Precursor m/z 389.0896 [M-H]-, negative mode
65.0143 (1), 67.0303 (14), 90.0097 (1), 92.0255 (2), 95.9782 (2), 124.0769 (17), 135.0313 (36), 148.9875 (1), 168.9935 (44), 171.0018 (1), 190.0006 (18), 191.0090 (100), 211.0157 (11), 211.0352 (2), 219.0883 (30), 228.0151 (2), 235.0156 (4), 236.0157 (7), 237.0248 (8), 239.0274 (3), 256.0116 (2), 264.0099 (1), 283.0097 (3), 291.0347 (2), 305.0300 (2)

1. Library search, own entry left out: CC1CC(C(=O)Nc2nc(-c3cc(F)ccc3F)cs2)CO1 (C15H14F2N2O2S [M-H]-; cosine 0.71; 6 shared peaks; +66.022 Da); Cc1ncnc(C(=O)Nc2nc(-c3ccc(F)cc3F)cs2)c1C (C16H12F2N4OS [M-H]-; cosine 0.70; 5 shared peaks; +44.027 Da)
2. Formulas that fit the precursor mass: C18H16F2N4O2S (+1.7 ppm), C17H21ClF2N2O2S (-3.0 ppm), C11H21Cl2FN6O4 (-4.3 ppm), C11H19F5O9 (+5.0 ppm), C15H20F2N4O2S2 (-6.9 ppm); 178 CHNOPSFCl formulas within 10 ppm
3. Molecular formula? C18H16F2N4O2S
4. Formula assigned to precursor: C18H15F2N4O2S-
5. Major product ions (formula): 283.0097 C13H4FN4OS-, 211.0157 C9H5F2N2S-, 191.0090 C9H4FN2S-, 190.0006 C9H3FN2S-, 67.0303 C3H3N2-
6. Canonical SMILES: O=C(Nc1nc(-c2c(F)cccc2F)cs1)c1ccn(C2CCOCC2)n1
7. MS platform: Bruker timsTOF Pro 2
8. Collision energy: 60 eV
9. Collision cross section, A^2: 191.8
